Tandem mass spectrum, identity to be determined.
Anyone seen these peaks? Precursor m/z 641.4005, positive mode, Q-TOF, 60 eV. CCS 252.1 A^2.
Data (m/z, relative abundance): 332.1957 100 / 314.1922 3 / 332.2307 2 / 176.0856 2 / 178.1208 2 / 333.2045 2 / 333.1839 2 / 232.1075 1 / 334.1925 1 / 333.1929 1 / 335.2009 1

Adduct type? [2M+Na]+. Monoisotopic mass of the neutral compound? 309.2052. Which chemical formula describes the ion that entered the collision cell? C32H54N6NaO6+. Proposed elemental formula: C16H27N3O3. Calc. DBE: 5. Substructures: amide; alcohol; pyrazole. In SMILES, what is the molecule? CCOC1CC(O)(CNC(=O)c2c(C)nn(C)c2C)C1(C)C.
